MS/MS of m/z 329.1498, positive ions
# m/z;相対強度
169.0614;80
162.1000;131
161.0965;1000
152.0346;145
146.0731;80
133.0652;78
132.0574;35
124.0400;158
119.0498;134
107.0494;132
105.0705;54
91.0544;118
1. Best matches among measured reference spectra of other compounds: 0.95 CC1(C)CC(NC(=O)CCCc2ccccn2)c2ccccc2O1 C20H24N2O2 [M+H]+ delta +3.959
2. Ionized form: [M+H]+
3. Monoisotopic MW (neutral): 328.1423
4. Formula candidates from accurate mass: C18H20N2O4 (+0.7 ppm), C11H26ClN4O3P (-1.8 ppm), C13H20F4N2O3 (+4.6 ppm), C10H21FN4O7 (+9.4 ppm); 52 CHNOPSFCl formulas within 10 ppm
5. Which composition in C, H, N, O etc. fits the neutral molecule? C18H20N2O4
6. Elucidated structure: c1(C(=O)NC2CC(C)(C)Oc3ccccc32)ccoc1CC(N)=O
7. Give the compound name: 2-(carbamoylmethyl)-N-(2,2-dimethyl-3,4-dihydro-2H-1-benzopyran-4-yl)furan-3-carboxamide
8. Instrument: Bruker timsTOF Pro 2
9. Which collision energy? 20/40/60 eV combined
10. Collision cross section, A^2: 183.0
